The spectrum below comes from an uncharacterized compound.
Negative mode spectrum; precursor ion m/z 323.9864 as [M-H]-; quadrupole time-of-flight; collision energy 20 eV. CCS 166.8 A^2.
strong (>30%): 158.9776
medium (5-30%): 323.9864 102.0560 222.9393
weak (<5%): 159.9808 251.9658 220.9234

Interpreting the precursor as [M-H]- gives M = 323.9864 + 1.0073, i.e. 324.9937 Da.
Accurate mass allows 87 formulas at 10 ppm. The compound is C11H13Cl2NO4S (-1.7 ppm, 5 rings plus double bonds).
Sub-formulas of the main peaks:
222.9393 C7H5Cl2O2S-, loss of C4H7NO2
158.9776 C7H5Cl2-, loss of C4H7NO4S
102.0560 C4H8NO2-, loss of C7H4Cl2O2S
Candidate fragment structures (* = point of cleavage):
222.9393 *S(=O)(=O)Cc1c(Cl)cccc1Cl
158.9776 *Cc1c(Cl)cccc1Cl
102.0560 *N(C)C(C)C(=O)O
Result: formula C11H13Cl2NO4S, SMILES CC(C(=O)O)N(C)S(=O)(=O)Cc1c(Cl)cccc1Cl
